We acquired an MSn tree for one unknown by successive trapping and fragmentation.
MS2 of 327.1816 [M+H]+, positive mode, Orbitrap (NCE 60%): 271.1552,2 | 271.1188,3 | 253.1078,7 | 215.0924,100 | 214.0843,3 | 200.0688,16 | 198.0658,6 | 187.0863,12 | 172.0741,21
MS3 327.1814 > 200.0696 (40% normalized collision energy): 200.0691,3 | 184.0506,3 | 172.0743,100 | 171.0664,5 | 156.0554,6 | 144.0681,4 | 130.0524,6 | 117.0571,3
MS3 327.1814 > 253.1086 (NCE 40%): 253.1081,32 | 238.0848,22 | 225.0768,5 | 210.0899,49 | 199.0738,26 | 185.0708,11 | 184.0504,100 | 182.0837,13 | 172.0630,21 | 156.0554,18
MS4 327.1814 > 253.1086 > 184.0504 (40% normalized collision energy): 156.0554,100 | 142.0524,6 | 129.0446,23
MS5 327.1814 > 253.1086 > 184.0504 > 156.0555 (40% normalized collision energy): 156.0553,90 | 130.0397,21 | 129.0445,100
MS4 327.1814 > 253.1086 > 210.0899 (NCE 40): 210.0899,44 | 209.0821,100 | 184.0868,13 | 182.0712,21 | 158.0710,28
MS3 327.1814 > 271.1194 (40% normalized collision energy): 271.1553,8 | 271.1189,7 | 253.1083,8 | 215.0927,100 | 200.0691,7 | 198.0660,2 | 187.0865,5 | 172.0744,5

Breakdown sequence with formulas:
C18H23N4O2+ -(C4H10O)-> C14H13N4O+ -(C2H3O)-> C12H10N4+
C18H23N4O2+ -(C4H8)-> C14H15N4O2+
Molecular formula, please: C18H22N4O2
Output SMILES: CCC(=O)Nc1nn(CC(C)C)c2nc3ccc(OC)cc3cc12
